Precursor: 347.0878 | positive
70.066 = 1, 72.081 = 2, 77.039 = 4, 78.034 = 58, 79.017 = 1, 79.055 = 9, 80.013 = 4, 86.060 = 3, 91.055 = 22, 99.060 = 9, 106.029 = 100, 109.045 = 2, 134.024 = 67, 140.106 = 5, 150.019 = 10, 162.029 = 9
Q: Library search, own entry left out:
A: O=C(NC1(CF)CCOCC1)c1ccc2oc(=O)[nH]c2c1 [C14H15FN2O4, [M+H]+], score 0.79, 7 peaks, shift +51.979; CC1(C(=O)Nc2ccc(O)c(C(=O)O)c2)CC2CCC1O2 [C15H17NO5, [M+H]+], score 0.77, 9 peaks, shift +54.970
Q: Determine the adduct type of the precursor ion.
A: [M+H]+
Q: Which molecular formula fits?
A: C14H16F2N2O4S
Q: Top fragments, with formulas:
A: 134.024 C7H4NO2+; 106.029 C6H4NO+; 99.060 C6H8F+; 79.055 C6H7+; 77.039 C6H5+
Q: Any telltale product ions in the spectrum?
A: 77.039 = phenyl
Q: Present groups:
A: sulfonamide; benzene ring
Q: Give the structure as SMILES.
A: CN(C1CCC(F)(F)CC1)S(=O)(=O)c1ccc2[nH]c(=O)oc2c1
Q: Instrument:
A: Bruker timsTOF Pro 2
Q: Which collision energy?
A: 60 eV
Q: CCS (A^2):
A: 176.5
